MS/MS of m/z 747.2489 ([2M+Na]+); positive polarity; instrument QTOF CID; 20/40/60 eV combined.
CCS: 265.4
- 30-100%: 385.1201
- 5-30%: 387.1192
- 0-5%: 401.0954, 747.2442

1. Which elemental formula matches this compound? C18H22N2O4S
2. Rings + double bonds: 9
